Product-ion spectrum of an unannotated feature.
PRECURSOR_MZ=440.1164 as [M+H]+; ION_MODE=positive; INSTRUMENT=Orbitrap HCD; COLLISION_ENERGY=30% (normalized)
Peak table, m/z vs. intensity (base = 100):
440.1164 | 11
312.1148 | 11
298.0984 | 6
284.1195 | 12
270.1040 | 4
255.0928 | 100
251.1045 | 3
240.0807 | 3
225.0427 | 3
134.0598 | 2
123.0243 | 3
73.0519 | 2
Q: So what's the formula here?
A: C23H19ClFN3O3
Q: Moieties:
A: amide; benzene ring; aryl fluoride; aryl chloride
Q: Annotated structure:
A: CC(=NNC(=O)COc1ccccc1Cl)c1ccc(NC(=O)c2cccc(F)c2)cc1
